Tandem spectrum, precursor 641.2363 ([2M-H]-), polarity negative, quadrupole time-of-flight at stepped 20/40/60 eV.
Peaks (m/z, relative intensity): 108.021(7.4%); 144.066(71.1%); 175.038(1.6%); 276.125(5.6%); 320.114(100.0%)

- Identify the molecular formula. C16H19NO6
- What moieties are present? carboxylic acid, amide, benzene ring, morpholine
- SMILES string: CC1Oc2ccccc2OC1C(=O)N1CCOCC1CC(=O)O
- Assigned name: 2-[4-(3-methyl-2,3-dihydro-1,4-benzodioxine-2-carbonyl)morpholin-3-yl]acetic acid
